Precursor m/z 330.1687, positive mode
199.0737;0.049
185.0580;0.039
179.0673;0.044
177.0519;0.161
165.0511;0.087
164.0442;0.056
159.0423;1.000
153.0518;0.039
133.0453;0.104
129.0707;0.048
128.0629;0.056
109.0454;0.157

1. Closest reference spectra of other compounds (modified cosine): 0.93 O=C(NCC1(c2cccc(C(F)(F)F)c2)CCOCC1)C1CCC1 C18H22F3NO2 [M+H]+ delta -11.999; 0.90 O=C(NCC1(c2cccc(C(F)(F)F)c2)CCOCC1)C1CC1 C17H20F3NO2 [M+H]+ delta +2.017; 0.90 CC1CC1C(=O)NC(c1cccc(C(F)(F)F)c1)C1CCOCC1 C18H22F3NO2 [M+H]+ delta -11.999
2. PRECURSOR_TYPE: [M+H]+
3. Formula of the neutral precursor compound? C17H22F3NO2
4. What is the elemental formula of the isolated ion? C17H23F3NO2+
5. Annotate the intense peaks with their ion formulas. 199.0737 C11H10F3+, 185.0580 C10H8F3+, 165.0511 C10H7F2+, 159.0423 C8H6F3+
6. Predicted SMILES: CC(C)C(=O)NCC1(c2cccc(C(F)(F)F)c2)CCOCC1
7. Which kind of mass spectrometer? Bruker timsTOF Pro 2
8. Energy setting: 60 eV
9. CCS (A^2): 172.9
